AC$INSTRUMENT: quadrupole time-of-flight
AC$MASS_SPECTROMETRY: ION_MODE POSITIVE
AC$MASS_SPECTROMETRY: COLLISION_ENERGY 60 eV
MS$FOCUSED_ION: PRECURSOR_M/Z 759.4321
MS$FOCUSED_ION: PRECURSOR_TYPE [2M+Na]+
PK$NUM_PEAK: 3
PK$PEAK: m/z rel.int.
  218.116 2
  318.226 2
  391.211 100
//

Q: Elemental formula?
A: C21H28N4O2
Q: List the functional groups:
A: amide; benzene ring
Q: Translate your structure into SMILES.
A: CC(C)c1nnc(CNC(=O)C2CC23CC(C)(C)Oc2ccccc23)n1C
